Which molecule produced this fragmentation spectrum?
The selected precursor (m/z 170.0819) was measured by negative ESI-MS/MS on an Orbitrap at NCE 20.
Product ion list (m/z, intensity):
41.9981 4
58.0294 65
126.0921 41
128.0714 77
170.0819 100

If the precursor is [M-H]-, then M = 170.0819 + 1.0073 = 171.0892 Da.
Within 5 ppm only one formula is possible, C8H13NO3, with an error of -2.1 ppm and RDBE 3.
Fragments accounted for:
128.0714 C6H10NO2-, loss of ketene (C2H2O)
126.0921 C7H12NO-, loss of carbon dioxide (CO2)
58.0294 C2H4NO-, loss of C6H8O2
41.9981 CNO-, loss of C7H12O2; cyanate
Verdict: 1-acetyl-3-methylpyrrolidine-3-carboxylic acid, formula C8H13NO3, SMILES C1(C)(C(=O)O)CCN(C(C)=O)C1.
Isomeric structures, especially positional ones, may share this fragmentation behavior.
